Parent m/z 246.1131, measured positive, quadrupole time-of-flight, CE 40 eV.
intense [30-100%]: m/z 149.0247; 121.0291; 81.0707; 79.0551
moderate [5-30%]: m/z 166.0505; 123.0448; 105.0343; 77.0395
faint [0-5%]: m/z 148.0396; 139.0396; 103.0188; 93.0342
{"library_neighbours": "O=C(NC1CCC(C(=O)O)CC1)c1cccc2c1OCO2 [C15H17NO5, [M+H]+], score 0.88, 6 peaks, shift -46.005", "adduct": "[M+H]+", "formula": "C14H15NO3", "fragments": "166.0505 C8H8NO3+; 149.0247 C8H5O3+; 123.0448 C7H7O2+; 121.0291 C7H5O2+; 105.0343 C7H5O+; 81.0707 C6H9+; 79.0551 C6H7+; 77.0395 C6H5+", "name": "3-[(cyclohex-3-en-1-yl)carbamoyl]benzoic acid", "smiles": "O=C(O)c1cccc(C(=O)NC2CC=CCC2)c1"}
